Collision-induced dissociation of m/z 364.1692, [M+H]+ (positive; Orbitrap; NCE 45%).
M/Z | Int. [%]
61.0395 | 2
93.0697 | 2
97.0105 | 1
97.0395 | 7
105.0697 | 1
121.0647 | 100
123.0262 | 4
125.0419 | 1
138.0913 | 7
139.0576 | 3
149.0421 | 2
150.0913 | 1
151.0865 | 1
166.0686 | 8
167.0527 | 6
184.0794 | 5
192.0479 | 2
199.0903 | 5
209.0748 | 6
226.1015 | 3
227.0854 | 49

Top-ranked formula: C18H25N3O3S. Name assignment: Biotinyl tyramide. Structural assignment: O=C(CCCCC1SCC2NC(=O)NC21)NCCc1ccc(O)cc1.
